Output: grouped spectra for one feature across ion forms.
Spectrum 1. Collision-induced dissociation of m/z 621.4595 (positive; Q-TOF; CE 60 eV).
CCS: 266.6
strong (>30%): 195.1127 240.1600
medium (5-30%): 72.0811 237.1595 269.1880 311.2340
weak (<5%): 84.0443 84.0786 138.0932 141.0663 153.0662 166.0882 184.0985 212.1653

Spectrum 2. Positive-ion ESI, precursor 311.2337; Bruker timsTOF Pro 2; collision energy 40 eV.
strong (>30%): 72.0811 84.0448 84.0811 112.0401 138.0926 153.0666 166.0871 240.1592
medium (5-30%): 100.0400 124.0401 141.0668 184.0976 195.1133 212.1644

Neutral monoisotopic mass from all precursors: 310.2261 from 621.4595 as [2M+H]+; 310.2264 from 311.2337 as [M+H]+.
What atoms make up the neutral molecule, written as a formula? C17H30N2O3. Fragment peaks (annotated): from the [M+H]+ precursor, 240.1592 C13H22NO3+; 138.0926 C8H12NO+; 112.0401 C5H6NO2+; 84.0811 C5H10N+; 72.0811 C4H10N+. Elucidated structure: CC(C)COC1CCN(C(=O)C2CC(=O)N(C(C)C)C2)CC1.
